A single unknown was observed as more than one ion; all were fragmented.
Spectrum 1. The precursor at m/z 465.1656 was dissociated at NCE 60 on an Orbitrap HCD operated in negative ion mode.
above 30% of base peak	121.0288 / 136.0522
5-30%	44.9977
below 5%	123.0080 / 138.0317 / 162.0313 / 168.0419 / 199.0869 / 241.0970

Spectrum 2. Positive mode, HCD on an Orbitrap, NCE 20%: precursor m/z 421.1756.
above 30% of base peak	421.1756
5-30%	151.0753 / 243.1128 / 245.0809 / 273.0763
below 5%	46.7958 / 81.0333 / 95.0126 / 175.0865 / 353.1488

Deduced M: 420.1674 from 465.1656 as [M+HCOO]-; 420.1683 from 421.1756 as [M+H]+.
1. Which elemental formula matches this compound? C24H24N2O5
2. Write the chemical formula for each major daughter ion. from the [M+H]+ precursor, 243.1128 C14H15N2O2+, 151.0753 C9H11O2+
3. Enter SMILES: COc1ccc(CC(=O)Nc2ccc3c(c2)CN(C(=O)c2ccco2)CC3)cc1OC
